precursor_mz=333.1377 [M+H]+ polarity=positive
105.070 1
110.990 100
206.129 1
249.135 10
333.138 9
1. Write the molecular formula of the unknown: C16H20N4O2S
2. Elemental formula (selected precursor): C16H21N4O2S+
3. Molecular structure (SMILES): Cn1nc(C2CCN(C(=O)c3cccs3)CC2)n(C2CC2)c1=O
4. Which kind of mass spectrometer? Orbitrap ID-X
5. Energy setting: NCE 30
